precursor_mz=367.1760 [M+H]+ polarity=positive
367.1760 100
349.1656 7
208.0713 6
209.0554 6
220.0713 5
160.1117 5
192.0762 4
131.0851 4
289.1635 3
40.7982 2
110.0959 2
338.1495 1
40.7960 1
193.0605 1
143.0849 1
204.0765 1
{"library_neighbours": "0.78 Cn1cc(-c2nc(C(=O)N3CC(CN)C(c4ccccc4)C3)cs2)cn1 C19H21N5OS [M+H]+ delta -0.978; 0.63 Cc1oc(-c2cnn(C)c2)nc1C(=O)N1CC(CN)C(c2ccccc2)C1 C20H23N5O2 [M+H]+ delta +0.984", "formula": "C20H22N4O3", "neutral_losses": "H2O (water) to 349.1656", "smiles": "Cc1oc2ncn(C)c(=O)c2c1C(=O)N1CC(CN)C(c2ccccc2)C1", "instrument": "Orbitrap ID-X", "collision_energy": "NCE 20%"}
